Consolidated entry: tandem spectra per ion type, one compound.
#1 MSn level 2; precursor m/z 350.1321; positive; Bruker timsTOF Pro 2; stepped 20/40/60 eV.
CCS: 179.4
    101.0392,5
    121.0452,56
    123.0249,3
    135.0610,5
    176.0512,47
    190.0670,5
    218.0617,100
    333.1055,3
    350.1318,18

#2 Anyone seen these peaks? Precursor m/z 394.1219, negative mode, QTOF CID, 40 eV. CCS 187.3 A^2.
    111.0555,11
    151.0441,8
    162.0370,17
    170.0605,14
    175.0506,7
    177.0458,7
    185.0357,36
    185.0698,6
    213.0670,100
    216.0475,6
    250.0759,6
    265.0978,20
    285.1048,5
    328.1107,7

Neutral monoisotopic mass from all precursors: 349.1248 from 350.1321 as [M+H]+, 349.1237 from 394.1219 as [M+HCOO]-.
Q: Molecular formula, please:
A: C17H17F2N3O3
Q: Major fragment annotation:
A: from the [M+HCOO]- precursor, 265.0978 C16H13N2O2-, 213.0670 C12H9N2O2-, 170.0605 C11H8NO-, 151.0441 C8H6FNO-, 111.0555 C5H7N2O-
Q: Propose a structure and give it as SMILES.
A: NC(=O)C1CC(F)CN1C(=O)CCc1ncc(-c2ccccc2F)o1
